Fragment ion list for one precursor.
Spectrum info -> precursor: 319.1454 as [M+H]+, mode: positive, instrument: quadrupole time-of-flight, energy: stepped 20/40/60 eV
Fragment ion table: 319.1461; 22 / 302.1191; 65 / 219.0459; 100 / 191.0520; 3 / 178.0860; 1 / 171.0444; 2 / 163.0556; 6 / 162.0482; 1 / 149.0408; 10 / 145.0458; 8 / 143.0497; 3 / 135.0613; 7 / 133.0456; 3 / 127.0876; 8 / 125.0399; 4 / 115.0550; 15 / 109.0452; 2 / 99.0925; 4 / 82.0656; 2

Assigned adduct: [M+H]+. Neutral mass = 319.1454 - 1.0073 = 318.1381 Da.
Elemental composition C17H19FN2O3 (+0.5 ppm, RDBE 9), picked from 45 formulas within 10 ppm.
Candidate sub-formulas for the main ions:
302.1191 C17H17FNO3+, loss of ammonia (H3N)
219.0459 C12H8FO3+, loss of C5H12N2
163.0556 C10H8FO+, loss of C7H12N2O2
145.0458 C10H6F+, loss of C7H14N2O3
127.0876 C6H11N2O+, loss of C11H9FO2
125.0399 C7H6FO+, loss of C10H14N2O2
99.0925 C5H11N2+, loss of C12H9FO3
Putative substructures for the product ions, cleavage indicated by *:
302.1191 *C1CCCN(C(=O)c2ccc(COc3ccc(F)cc3)o2)C1
219.0459 *C(=O)c1ccc(COc2ccc(F)cc2)o1
127.0876 *C(=O)N1CCCC(N)C1
125.0399 *COc1ccc(F)cc1
Note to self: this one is NC1CCCN(C(=O)c2ccc(COc3ccc(F)cc3)o2)C1, C17H19FN2O3.
